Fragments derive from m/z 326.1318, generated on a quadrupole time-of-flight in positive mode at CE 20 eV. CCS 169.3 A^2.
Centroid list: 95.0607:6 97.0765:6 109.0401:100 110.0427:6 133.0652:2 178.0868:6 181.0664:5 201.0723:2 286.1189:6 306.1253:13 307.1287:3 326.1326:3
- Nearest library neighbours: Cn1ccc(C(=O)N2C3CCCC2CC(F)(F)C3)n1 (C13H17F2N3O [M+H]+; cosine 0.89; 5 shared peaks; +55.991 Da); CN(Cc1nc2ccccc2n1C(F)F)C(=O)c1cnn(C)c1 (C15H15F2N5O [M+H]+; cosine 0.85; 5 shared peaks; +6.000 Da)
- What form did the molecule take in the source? [M+H]+
- Which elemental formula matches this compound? C15H17F2N3O3
- Elemental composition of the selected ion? C15H18F2N3O3+
- Label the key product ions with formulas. 306.1253 C15H17FN3O3+, 286.1189 C15H16N3O3+, 109.0401 C5H5N2O+
- Give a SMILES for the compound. O(c1ccc(CCNC(=O)c2cnn(C)c2)cc1OC)C(F)F
- Molecule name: N-{2-[4-(difluoromethoxy)-3-methoxyphenyl]ethyl}-1-methyl-1H-pyrazole-4-carboxamide
